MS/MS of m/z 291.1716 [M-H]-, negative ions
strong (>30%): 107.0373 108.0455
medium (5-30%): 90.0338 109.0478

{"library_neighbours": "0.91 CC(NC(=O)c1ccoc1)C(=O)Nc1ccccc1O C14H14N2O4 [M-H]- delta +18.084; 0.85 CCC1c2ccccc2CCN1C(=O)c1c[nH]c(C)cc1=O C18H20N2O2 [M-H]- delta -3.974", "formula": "C16H24N2O3", "name": "N-{[(2S,3R)-2-tert-butyloxolan-3-yl]methyl}-1-methyl-6-oxo-1,6-dihydropyridine-3-carboxamide", "smiles": "Cn1cc(C(=O)NCC2CCOC2C(C)(C)C)ccc1=O", "instrument": "Bruker timsTOF Pro 2", "collision_energy": "60 eV", "ccs": "178.2"}
